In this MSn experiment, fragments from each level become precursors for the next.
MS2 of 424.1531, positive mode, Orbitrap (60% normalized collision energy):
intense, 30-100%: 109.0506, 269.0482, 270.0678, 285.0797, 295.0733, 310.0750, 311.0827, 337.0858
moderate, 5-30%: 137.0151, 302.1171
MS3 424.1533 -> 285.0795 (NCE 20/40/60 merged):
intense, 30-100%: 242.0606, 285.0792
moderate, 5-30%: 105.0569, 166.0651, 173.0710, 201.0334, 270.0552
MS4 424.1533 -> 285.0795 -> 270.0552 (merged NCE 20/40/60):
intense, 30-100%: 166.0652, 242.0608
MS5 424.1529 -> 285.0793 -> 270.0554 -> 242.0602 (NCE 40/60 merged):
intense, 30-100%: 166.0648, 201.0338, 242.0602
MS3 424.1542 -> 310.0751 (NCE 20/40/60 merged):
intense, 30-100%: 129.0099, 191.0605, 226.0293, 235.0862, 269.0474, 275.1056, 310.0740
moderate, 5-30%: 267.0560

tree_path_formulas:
C22H23ClN5O2+ -(C6H9N3O)-> C16H14ClN2O+ -(CH3)-> C15H11ClN2O+ -(CO)-> C14H11ClN2+
C22H23ClN5O2+ -(C5H10N2O)-> C17H13ClN3O+
Which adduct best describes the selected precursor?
[M+H]+
Predicted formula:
C22H22ClN5O2
Structure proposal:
CCNC(=O)CC1N=C(c2ccc(Cl)cc2)c2cc(OC)ccc2-n2c(C)nnc21
